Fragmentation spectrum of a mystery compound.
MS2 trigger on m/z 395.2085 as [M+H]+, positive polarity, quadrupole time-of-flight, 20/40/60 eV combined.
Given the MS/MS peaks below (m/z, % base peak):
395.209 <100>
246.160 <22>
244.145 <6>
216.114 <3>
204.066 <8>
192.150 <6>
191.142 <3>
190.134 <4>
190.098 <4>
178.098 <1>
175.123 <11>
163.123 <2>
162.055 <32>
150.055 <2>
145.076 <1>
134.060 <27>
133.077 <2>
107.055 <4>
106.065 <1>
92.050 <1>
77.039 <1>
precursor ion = C22H27N4O3+
formula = C22H26N4O3
rdbe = 12
groups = amide; lactam; aniline nitrogen; benzene ring; pyridine; piperidine
smiles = O=C(CCN1C(=O)COc2ccccc21)NCc1ccnc(N2CCCCC2)c1
name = 3-(3-oxo-3,4-dihydro-2H-1,4-benzoxazin-4-yl)-N-{[2-(piperidin-1-yl)pyridin-4-yl]methyl}propanamide
